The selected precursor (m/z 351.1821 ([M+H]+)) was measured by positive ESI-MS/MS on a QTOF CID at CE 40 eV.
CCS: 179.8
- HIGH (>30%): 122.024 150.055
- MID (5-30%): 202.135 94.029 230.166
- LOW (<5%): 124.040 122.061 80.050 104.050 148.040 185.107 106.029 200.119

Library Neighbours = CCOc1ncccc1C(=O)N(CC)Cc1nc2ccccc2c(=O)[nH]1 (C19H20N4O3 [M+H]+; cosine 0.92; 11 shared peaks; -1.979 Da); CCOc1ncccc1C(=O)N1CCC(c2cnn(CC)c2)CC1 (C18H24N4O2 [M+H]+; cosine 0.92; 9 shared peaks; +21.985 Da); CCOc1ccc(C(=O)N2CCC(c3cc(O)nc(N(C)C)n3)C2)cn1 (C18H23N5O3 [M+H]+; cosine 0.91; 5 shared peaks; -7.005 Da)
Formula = C20H22N4O2
Smiles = c12ccccc1[nH]c(C1CCN(C(=O)c3cccnc3OCC)CC1)n2
